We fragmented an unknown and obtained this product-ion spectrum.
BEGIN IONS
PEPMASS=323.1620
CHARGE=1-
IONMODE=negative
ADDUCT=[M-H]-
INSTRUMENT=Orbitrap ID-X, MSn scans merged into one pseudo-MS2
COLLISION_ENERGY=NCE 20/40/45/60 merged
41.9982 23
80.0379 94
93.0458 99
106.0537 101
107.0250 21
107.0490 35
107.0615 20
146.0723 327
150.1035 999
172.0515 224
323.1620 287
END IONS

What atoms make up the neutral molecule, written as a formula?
C17H20N6O
Proposed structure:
Cc1cc(NC(=O)N2CCCC(c3cn[nH]c3)C2)cn2ccnc12
